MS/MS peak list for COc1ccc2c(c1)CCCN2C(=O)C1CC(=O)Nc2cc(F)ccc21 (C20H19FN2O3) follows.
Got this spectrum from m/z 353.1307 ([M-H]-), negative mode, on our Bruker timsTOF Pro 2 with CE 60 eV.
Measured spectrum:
BEGIN PEAKS
131.0360  47
134.0380  99
134.0435  59
142.0278  35
142.0315  42
144.0436  57
144.0480  114
145.0531  71
146.0601  1000
147.0689  473
162.0349  415
162.0489  89
277.0790  59
337.1073  45
END PEAKS
CCS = 184.3
